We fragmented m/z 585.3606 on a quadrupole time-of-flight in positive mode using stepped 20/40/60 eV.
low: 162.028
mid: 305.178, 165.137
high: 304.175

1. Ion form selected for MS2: [2M+Na]+
2. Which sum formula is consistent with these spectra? C13H23N5O2
3. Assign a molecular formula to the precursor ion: C26H46N10NaO4+
4. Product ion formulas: 304.175 C13H23N5NaO2+; 165.137 C8H18N2Na+; 162.028 C5H5N3NaO2+
5. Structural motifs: secondary amine; urea; piperidine
6. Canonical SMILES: Cc1noc(CNC(=O)N2CCC(NC(C)C)CC2)n1
